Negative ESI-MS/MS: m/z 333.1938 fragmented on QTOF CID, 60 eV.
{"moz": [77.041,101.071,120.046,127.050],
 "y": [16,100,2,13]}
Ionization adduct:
[M-H]-
Determine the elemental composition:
C17H26N4O3
Give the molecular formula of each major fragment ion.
127.050 C5H7N2O2-, 101.071 C4H9N2O-, 77.041 C6H5-
Precursor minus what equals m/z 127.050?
C12H18N2O
Molecular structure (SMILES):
CCCNC(=O)NC(C)(C)C(=O)NCCNC(=O)c1ccccc1
